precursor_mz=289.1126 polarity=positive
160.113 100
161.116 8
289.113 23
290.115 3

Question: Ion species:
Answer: [M+H]+
Question: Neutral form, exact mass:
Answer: 288.1045
Question: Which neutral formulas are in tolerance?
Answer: C6H18ClFN8S (+1.9 ppm), C8H15F3N4O4 (+2.7 ppm), C14H16N4OS (+2.9 ppm), C15H17N2O2P (+8.9 ppm), C18H18ClF (-9.7 ppm); 36 CHNOPSFCl formulas within 10 ppm
Question: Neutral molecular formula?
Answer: C14H16N4OS
Question: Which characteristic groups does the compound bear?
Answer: amide; tertiary amine; benzene ring
Question: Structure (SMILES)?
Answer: C1c2ccccc2CCN1C(C)C(=O)Nc1nncs1
Question: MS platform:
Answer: Bruker timsTOF Pro 2
Question: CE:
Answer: 20 eV
Question: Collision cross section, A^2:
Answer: 164.6
